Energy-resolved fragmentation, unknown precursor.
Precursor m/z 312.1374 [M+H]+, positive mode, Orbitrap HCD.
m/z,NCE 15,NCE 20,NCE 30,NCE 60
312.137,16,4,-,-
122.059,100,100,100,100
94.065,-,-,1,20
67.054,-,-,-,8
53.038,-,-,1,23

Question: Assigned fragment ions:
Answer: 122.059 C7H8NO+; 94.065 C6H8N+; 53.038 C4H5+
Question: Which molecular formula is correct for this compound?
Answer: C14H21N3O3S
Question: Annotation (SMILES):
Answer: COc1ccc(CN2CCN(S(=O)(=O)C3CC3)CC2)cn1
Question: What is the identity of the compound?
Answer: 1-(CYCLOPROPANESULFONYL)-4-[(6-METHOXYPYRIDIN-3-YL)METHYL]PIPERAZINE
